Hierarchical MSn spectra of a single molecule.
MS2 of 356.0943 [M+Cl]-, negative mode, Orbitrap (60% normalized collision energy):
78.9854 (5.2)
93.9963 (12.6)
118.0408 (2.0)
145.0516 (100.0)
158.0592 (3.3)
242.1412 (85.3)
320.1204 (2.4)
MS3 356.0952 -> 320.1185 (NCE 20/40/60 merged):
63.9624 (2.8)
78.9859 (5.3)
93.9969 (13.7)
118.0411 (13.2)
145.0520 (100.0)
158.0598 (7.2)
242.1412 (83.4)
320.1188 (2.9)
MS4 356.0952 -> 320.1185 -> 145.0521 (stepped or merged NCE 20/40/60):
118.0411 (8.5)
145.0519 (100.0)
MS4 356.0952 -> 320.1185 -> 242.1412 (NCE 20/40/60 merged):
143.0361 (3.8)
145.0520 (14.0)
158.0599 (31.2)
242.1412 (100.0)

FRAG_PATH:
C14H19ClN5O2S- -(ClH)-> C14H18N5O2S- -(C7H13NO2S)-> C7H5N4-
C14H19ClN5O2S- -(ClH)-> C14H18N5O2S- -(CH2O2S)-> C13H16N5-
- Elemental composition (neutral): C14H19N5O2S
- Proposed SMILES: c1cc2c(NCC3CCN(S(C)(=O)=O)CC3)ncnc2cn1
